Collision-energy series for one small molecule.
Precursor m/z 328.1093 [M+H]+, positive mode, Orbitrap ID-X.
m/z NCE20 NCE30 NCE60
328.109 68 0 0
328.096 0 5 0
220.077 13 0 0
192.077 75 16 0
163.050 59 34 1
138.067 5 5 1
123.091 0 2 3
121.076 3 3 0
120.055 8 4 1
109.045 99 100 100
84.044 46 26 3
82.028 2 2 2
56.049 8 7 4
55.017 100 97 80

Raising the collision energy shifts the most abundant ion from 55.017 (C3H3O+) to 109.045 (C7H6F+).
Fragments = 192.077 C9H10N3O2+; 163.050 C8H7N2O2+; 109.045 C7H6F+; 84.044 C4H6NO+; 55.017 C3H3O+
Formula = C17H14FN3O3
Smiles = O=C(Cc1ccc(F)cc1)N1CC(c2nc(-c3ccco3)no2)C1
